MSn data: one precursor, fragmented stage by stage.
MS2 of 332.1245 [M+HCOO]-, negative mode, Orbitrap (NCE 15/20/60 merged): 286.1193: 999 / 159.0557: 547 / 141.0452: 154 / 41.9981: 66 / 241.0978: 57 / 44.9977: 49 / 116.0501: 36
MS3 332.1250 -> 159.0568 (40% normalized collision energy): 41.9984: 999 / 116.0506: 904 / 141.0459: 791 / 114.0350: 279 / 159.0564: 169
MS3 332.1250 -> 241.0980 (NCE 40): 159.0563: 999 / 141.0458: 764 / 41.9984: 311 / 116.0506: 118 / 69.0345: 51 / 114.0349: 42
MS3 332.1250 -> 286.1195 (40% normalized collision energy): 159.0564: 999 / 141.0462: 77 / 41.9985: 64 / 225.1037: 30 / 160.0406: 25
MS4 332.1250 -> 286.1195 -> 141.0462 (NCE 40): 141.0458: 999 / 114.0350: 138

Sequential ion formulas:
C16H18N3O5- -(C7H11NO4)-> C9H7N2O-
C16H18N3O5- -(C2H5NO3)-> C14H13N2O2-
C16H18N3O5- -(CH2O2)-> C15H16N3O3- -(C6H11NO3)-> C9H5N2-
- Which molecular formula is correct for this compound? C15H17N3O3
- Any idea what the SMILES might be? NC(=O)C1(O)CCN(C(=O)c2cccc3cc[nH]c23)CC1
- What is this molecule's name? 4-hydroxy-1-(1H-indole-7-carbonyl)piperidine-4-carboxamide
